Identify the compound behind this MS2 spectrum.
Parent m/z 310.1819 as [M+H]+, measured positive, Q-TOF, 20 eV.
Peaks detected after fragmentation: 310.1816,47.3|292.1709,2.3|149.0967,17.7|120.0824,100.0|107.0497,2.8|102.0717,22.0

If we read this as [M+H]+, the neutral should be 310.1819 - 1.0073 = 309.1746 Da.
Formula: C17H24FNO3, +1.9 ppm, RDBE 6 (one of 20 candidates at 10 ppm).
Given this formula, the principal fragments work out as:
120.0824 C5H11FNO+, loss of C12H14O2
102.0717 C5H9FN+, loss of C12H16O3
Compound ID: 1-[(2S,4S)-4-fluoro-2-(hydroxymethyl)pyrrolidin-1-yl]-3-(4-propoxyphenyl)propan-1-one; molecular formula C17H24FNO3; SMILES CCCOc1ccc(CCC(=O)N2CC(F)CC2CO)cc1
